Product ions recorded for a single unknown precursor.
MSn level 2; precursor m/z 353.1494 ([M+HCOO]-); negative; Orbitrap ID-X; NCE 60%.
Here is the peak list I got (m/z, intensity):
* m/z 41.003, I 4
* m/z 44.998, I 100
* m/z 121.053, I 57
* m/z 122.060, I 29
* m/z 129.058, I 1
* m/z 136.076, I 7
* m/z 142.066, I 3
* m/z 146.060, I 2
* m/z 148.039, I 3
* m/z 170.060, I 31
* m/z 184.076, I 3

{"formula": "C19H20N2O2", "smiles": "N(C(=O)CCc1cccc2[nH]ccc12)c1cc(C)ccc1OC", "name": "3-(1H-INDOL-4-YL)-N-(2-METHOXY-5-METHYLPHENYL)PROPANAMIDE"}
